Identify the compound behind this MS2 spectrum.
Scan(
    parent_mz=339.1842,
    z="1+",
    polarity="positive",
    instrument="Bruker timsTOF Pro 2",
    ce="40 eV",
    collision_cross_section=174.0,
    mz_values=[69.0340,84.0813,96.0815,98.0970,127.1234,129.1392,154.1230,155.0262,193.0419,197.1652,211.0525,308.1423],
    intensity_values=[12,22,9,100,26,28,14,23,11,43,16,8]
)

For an [M+H]+ ion, the uncharged species has mass 339.1842 - 1.0073 = 338.1769 Da.
Got 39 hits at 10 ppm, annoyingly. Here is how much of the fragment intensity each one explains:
C18H27ClN2O2 +2.4 ppm, 97%
C17H27N2O3P +2.9 ppm, 97%
C16H23FN4O3 +4.4 ppm, 90%
No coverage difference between C18H27ClN2O2 and C17H27N2O3P was observed; formula = C18H27ClN2O2 (+2.4 ppm, RDBE 6).
Peak-by-peak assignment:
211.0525 C11H12ClO2+, loss of C7H16N2
197.1652 C11H21N2O+, loss of C7H7ClO
155.0262 C8H8ClO+, loss of C10H20N2O
129.1392 C7H17N2+, loss of C11H11ClO2
127.1234 C7H15N2+, loss of C11H13ClO2
98.0970 C6H12N+, loss of C12H16ClNO2
84.0813 C5H10N+, loss of C13H18ClNO2; tetrahydropyridinium (piperidine type)
Which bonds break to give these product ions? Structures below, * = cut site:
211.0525 *C(=O)CCCOc1ccc(Cl)c(C)c1
197.1652 *CCCC(=O)N1CCCC(CNC)C1
155.0262 *COc1ccc(Cl)c(C)c1
129.1392 *N1CCCC(CNC)C1
The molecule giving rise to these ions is O=C(CCCOc1ccc(Cl)c(C)c1)N1CCCC(CNC)C1 (C18H27ClN2O2).
